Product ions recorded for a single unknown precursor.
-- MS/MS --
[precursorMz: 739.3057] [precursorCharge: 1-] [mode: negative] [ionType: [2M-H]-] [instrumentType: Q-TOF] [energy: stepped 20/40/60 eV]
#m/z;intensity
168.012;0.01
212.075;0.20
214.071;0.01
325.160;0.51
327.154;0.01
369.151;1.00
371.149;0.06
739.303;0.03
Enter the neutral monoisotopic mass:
370.1562
Determine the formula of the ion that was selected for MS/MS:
C34H51N4O10S2-
Annotated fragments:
212.075 C10H14NO2S-
Based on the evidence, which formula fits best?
C17H26N2O5S
What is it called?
2-{[4-(diethylsulfamoyl)phenyl]formamido}-3,3-dimethylbutanoic acid
Structural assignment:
CCN(CC)S(=O)(=O)c1ccc(C(=O)NC(C(=O)O)C(C)(C)C)cc1
